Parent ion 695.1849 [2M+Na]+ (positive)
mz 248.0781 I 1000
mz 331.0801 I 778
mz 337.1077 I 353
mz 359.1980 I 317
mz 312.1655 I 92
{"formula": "C16H20N2O2S2", "precursor_ion": "C32H40N4NaO4S4+", "groups": "sulfone, benzene ring", "smiles": "Cc1nnsc1CS(=O)(=O)c1ccc(C2CCCCC2)cc1", "instrument": "Bruker timsTOF Pro 2", "collision_energy": "40 eV", "ccs": "271.7"}
